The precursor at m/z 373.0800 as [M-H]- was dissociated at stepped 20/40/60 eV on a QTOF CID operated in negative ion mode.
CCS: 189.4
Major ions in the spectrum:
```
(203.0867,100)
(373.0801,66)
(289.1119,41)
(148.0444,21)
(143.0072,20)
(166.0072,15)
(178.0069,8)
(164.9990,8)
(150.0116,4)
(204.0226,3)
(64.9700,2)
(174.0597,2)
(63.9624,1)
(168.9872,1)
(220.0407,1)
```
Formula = C16H20ClFN2O3S
Smiles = O=C(Cc1c(F)cccc1Cl)N1CC(S(=O)(=O)NC2CCCC2)C1
